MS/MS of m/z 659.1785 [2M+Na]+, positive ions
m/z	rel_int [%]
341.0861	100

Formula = C15H15FN4OS
Precursor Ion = C30H30F2N8NaO2S2+
Instrument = Bruker timsTOF Pro 2
Collision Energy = stepped 20/40/60 eV
Ccs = 231.3
